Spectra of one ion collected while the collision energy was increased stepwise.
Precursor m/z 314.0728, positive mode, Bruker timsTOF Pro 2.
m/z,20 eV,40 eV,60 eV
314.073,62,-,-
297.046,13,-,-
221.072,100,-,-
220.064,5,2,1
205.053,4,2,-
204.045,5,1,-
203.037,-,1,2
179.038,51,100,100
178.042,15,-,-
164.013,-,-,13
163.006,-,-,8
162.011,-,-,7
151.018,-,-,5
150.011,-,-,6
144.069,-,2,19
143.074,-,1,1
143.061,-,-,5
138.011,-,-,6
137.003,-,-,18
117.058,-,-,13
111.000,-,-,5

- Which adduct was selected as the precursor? [M+H]+
- Identify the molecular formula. C13H16ClN3O2S
- Please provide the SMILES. CCS(=O)(=O)N1CCN(c2ccc(Cl)cc2C#N)CC1
